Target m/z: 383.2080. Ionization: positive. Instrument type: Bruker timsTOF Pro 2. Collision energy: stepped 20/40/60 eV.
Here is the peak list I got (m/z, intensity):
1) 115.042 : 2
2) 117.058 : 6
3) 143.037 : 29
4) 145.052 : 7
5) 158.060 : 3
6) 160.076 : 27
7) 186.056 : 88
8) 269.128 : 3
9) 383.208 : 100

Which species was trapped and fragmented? [M+H]+
Note: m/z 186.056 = C11H8NO2+
Formula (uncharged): C21H26N4O3
RDBE: 11
Moieties: amide; methoxy; urea; benzene ring; pyridine; piperidine
Assigned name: 1-ethyl-3-[1-(3-methoxyquinoline-4-carbonyl)piperidin-4-yl]imidazolidin-2-one
Molecular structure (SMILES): CCN1CCN(C2CCN(C(=O)c3c(OC)cnc4ccccc34)CC2)C1=O
